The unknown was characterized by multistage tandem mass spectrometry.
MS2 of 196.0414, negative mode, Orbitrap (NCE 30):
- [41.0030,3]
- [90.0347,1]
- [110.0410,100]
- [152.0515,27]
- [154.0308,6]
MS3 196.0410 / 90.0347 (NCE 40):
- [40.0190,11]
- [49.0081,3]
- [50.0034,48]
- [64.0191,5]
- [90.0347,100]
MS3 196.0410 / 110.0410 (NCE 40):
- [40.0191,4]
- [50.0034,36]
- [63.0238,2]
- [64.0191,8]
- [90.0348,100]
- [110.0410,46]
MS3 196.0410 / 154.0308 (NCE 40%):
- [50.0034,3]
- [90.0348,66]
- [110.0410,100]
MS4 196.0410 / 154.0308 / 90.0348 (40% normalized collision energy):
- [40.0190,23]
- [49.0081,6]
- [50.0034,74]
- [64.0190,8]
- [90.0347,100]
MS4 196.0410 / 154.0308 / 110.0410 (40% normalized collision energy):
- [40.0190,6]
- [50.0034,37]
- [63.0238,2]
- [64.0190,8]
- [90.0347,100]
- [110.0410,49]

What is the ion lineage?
C9H7FNO3-, minus C3H3FO3 gives C6H4N-
C9H7FNO3-, minus C3H2O3 gives C6H5FN-
C9H7FNO3-, minus C2H2O gives C7H5FNO2-, minus CHFO2 gives C6H4N-
C9H7FNO3-, minus C2H2O gives C7H5FNO2-, minus CO2 gives C6H5FN-
Question: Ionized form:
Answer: [M-H]-
Question: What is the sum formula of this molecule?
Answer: C9H8FNO3
Question: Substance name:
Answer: 2-Acetamido-4-fluorobenzoic acid
Question: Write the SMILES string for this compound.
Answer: CC(=O)Nc1cc(F)ccc1C(=O)O
